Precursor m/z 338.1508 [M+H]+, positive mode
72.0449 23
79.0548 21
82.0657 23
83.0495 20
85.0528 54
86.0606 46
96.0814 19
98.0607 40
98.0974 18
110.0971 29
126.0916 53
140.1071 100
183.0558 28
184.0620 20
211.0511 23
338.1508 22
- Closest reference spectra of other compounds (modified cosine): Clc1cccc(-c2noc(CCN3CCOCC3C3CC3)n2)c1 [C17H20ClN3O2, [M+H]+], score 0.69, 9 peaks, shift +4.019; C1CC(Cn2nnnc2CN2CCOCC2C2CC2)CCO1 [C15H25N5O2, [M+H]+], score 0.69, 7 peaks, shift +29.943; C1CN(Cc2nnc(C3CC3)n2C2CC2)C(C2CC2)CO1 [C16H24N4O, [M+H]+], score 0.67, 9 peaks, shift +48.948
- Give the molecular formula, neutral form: C19H19N3O3
- Calculate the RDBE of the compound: 12
- Structure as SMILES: N#Cc1cn(CC(=O)N2CCOCC2C2CC2)c2ccccc2c1=O
- Molecule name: 1-[2-(3-cyclopropylmorpholin-4-yl)-2-oxoethyl]-4-oxo-1,4-dihydroquinoline-3-carbonitrile
- Instrument: Bruker timsTOF Pro 2
- Collision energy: 40 eV
- CCS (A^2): 182.5
